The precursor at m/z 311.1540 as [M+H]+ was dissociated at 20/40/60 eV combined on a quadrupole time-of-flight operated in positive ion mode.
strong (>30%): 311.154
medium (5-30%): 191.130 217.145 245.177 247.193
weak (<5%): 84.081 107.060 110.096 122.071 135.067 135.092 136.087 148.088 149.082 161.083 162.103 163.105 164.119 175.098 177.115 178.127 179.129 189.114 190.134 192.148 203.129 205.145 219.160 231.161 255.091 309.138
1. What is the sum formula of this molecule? C14H22N4O2S
2. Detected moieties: aniline nitrogen; piperidine; pyrimidine
3. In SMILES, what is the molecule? CC1CN(c2cc(N3CCCCC3)ncn2)CCS1(=O)=O
